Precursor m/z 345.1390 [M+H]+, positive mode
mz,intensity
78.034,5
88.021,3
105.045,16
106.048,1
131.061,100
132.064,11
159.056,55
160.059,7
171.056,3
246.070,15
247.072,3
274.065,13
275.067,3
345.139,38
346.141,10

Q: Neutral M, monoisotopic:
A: 344.1307
Q: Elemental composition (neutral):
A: C17H20N4O2S
Q: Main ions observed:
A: 274.065 C13H12N3O2S+, 246.070 C12H12N3OS+, 159.056 C9H7N2O+, 131.061 C8H7N2+, 105.045 C6H5N2+
Q: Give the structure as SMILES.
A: c1(CC(=O)N2CSCC2C(=O)N(C)C2CC2)cn2ccccc2n1
Q: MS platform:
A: Bruker timsTOF Pro 2
Q: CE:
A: 20/40/60 eV combined
Q: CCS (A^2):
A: 177.2
